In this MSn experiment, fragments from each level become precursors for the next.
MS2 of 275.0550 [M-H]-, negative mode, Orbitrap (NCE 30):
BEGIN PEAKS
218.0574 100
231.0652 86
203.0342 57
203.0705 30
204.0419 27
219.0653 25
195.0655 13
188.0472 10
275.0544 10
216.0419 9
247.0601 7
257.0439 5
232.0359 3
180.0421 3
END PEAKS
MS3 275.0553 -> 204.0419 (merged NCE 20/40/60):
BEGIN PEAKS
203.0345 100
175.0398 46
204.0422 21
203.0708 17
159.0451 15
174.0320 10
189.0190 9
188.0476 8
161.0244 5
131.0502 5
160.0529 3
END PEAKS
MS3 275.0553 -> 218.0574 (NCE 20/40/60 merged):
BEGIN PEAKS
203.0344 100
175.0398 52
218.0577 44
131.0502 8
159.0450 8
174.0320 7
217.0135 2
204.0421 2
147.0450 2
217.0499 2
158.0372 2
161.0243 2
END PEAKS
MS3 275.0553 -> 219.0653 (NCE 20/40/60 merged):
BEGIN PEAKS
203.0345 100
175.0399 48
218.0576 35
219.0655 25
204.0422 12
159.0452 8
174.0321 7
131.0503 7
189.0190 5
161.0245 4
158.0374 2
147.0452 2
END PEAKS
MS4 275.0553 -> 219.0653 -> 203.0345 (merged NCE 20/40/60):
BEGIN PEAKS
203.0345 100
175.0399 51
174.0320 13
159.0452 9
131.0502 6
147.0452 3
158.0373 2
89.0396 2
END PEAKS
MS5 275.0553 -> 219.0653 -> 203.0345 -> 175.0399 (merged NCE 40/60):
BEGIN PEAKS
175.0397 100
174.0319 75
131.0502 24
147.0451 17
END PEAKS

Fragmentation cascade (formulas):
C14H11O6- -(C3H3O2)-> C11H8O4-
C14H11O6- -(C2HO2)-> C12H10O4-
C14H11O6- -(C2O2)-> C12H11O4- -(CH4)-> C11H7O4- -(CO)-> C10H7O3-
Molecular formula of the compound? C14H12O6
Can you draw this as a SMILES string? CC1=CC(=O)C(O)C12OC(=O)c1c(O)cc(OC)cc12
Known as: Talaroflavone
